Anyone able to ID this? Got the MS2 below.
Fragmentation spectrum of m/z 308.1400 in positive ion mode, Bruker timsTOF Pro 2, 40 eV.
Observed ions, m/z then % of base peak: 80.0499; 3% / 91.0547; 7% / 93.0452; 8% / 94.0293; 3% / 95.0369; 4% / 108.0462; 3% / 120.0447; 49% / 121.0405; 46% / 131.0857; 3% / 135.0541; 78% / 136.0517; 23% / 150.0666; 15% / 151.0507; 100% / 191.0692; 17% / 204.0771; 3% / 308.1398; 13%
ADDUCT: [M+H]+
PRECURSOR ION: C18H18N3O2+
FRAGMENTS: 191.0692 C9H9N3O2+; 150.0666 C7H8N3O+; 136.0517 C6H6N3O+; 131.0857 C10H11+; 121.0405 C6H5N2O+; 95.0369 C5H5NO+; 93.0452 C5H5N2+; 91.0547 C7H7+
FORMULA: C18H17N3O2
GROUPS: methoxy, benzene ring, pyridine
SMILES: COc1cnccc1-c1noc(CC2CC2c2ccccc2)n1
NAME: 3-methoxy-4-(5-{[(1S,2R)-2-phenylcyclopropyl]methyl}-1,2,4-oxadiazol-3-yl)pyridine
